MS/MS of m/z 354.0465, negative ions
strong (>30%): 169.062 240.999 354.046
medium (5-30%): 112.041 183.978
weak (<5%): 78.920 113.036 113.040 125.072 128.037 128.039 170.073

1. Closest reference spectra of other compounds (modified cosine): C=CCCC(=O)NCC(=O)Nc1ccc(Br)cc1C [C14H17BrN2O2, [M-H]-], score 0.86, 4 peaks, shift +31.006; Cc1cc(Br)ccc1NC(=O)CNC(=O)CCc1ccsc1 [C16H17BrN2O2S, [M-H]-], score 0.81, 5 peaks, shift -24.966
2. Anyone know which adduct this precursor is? [M-H]-
3. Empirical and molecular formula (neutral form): C14H18BrN3O3
4. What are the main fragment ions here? 240.999 C9H10BrN2O-, 183.978 C7H7BrN-, 169.062 C7H9N2O3-, 125.072 C6H9N2O-, 113.036 C4H5N2O2-, 112.041 C5H6NO2-
5. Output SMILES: CCC(=O)NCC(=O)NCC(=O)Nc1ccc(Br)c(C)c1
6. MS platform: Bruker timsTOF Pro 2
7. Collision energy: 20 eV
8. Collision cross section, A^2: 182.5
